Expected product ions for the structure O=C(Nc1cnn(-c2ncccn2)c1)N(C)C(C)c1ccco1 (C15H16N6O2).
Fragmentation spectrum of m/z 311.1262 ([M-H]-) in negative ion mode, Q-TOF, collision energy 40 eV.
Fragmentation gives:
mz_values <- c(69.035, 93.035, 94.029, 97.065, 106.066, 124.077)
intensity_values <- c(17, 3, 36, 5, 20, 100)
